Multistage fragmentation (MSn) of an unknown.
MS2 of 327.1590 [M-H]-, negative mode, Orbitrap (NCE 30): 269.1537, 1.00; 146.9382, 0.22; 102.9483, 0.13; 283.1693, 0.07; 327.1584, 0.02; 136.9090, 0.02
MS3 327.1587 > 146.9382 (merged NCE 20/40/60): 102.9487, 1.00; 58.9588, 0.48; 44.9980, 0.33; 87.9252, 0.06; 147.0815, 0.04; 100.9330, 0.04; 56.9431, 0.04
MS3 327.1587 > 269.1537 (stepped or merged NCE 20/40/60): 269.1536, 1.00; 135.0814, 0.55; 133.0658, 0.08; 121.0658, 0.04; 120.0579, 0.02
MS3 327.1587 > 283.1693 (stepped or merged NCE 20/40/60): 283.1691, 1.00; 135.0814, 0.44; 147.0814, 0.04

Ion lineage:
C20H23O4- -(C2H2O2)-> C18H21O2-
C20H23O4- -(CO2)-> C19H23O2-
formula: C20H24O4
smiles: O(CC(=O)O)c1cc(C)c(Cc2ccc(O)c(C(C)C)c2)c(C)c1
name: Sobetirome
